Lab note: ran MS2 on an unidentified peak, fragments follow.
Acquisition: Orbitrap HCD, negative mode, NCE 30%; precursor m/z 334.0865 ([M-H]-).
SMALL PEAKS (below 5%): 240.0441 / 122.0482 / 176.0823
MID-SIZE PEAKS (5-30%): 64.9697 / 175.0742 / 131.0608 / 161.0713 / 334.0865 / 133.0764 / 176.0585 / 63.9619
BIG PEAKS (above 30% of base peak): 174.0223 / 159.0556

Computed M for [M-H]-: 334.0865 + 1.0073 = 335.0938
40 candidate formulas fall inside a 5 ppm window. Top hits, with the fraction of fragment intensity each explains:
C15H17N3O4S -0.6 ppm, 100%
C10H18ClN7O2S +2.0 ppm, 100%
C9H18N7O3PS +2.5 ppm, 100%
C8H23ClN5O3PS -3.0 ppm, 91%
C12H18FN3O5S -4.0 ppm, 100%
Result: C15H17N3O4S (-0.6 ppm, RDBE 9). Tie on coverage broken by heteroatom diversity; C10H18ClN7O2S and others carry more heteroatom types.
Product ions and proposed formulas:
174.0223 C6H8NO3S-, loss of C9H8N2O
161.0713 C9H9N2O-, loss of C6H7NO3S
159.0556 C9H7N2O-, loss of C6H9NO3S
131.0608 C8H7N2-, loss of C7H9NO4S
64.9697 HO2S-, loss of C15H15N3O2
Confirmed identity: 5-(3,4-DIMETHYL-1H-PYRAZOL-5-YL)-N-[(5-METHYLFURAN-2-YL)METHYL]FURAN-2-SULFONAMIDE, C15H17N3O4S, Cc1ccc(CNS(=O)(=O)c2ccc(-c3n[nH]c(C)c3C)o2)o1
